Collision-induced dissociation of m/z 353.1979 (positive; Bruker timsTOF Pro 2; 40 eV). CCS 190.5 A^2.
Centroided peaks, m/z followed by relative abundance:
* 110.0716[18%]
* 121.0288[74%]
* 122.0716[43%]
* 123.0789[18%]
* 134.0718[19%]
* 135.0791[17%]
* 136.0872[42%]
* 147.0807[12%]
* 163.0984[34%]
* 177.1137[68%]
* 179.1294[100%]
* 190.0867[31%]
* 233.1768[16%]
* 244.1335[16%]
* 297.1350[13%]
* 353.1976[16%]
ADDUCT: [M+H]+
CANDIDATE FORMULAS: C20H24N4O2 (+2.0 ppm), C17H34ClO3P (-7.9 ppm), C25H24N2 (-9.4 ppm); 40 CHNOPSFCl formulas within 10 ppm
FORMULA: C20H24N4O2
SMILES: Cc1nccc(N2CCN(C(=O)c3ccccc3OCC3CC3)CC2)n1
